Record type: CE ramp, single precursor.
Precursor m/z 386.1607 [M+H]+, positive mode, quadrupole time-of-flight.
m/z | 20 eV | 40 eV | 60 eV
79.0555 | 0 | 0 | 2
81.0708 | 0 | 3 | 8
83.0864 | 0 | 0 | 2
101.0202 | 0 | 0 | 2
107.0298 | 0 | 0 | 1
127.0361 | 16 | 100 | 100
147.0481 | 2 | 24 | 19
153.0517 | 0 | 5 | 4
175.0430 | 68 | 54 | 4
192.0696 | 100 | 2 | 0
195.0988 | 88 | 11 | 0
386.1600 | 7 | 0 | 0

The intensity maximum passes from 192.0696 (C7H14NO3S+) at low energy to 127.0361 (C7H5F2+) at high energy.
fragments: 195.0988 C12H13F2+; 192.0696 C7H14NO3S+; 175.0430 C7H11O3S+; 147.0481 C6H11O2S+; 127.0361 C7H5F2+
formula: C19H25F2NO3S
smiles: O=C(CC1CCCS(=O)(=O)C1)NC1(c2ccc(F)cc2F)CCCCC1
